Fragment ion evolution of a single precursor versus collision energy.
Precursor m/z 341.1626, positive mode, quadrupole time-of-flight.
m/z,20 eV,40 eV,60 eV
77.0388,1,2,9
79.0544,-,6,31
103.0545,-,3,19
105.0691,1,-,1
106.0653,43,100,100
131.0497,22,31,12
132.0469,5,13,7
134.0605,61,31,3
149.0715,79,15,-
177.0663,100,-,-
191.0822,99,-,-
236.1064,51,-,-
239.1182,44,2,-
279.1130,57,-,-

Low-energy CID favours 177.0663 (C9H9N2O2+), whereas high-energy CID favours 106.0653 (C7H8N+).
1. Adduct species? [M+H]+
2. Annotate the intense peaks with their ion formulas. 279.1130 C17H15N2O2+, 236.1064 C16H14NO+, 191.0822 C10H11N2O2+, 177.0663 C9H9N2O2+, 149.0715 C8H9N2O+, 134.0605 C8H8NO+, 131.0497 C9H7O+, 106.0653 C7H8N+
3. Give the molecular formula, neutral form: C18H20N4O3
4. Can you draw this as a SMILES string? c1ccccc1C(CC(=O)NC(C(N)=O)c1ccccc1)NC(N)=O
